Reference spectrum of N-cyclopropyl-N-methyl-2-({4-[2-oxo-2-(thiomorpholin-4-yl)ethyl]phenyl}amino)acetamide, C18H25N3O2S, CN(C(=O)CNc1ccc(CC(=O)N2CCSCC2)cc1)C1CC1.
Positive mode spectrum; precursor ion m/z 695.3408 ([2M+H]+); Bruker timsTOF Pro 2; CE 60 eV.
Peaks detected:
104.0538 (rel. 5) 118.0653 (rel. 5) 146.0600 (rel. 3) 217.1339 (rel. 49) 245.1284 (rel. 6) 249.1061 (rel. 100)
